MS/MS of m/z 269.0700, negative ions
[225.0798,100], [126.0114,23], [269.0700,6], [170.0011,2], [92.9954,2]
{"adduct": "[M-H]-", "candidate_formulas": "C12H15ClN2O3 (+0.6 ppm), C10H11FN4O4 (+3.1 ppm), C7H16Cl2N6O (+3.7 ppm), C6H16ClN6O2P (+4.4 ppm), C10H19FO3S2 (+4.9 ppm); 15 CHNOPSFCl formulas within 5 ppm", "formula": "C12H15ClN2O3", "fragments": "225.0798 C11H14ClN2O-, 126.0114 C6H5ClN-", "neutral_losses": "CO2 (carbon dioxide) to 225.0798", "smiles": "c1cc(NC(=O)NC(C)(C)C)cc(C(=O)O)c1Cl", "instrument": "Orbitrap ID-X, MSn scans merged into one pseudo-MS2", "collision_energy": "merged NCE 15/20/40/60"}
